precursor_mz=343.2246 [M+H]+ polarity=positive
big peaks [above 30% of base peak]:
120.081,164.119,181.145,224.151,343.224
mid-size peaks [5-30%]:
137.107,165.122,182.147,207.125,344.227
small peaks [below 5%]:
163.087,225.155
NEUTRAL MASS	342.2168
FORMULA	C18H26N6O
SMILES	Cc1cnccc1CCNC(=O)NC1CCCN(c2cnn(C)c2)C1
INSTRUMENT	Bruker timsTOF Pro 2
COLLISION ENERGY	20 eV
CCS	178.1
